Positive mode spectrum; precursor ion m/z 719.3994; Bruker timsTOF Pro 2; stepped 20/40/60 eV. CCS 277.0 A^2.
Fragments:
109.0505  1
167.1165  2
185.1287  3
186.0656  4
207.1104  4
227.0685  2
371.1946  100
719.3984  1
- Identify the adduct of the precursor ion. [2M+Na]+
- Molecular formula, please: C19H28N2O4
- Identify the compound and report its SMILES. CC=Cc1ccc(OCC(=O)N(C)CCN2CCOCC2)c(OC)c1
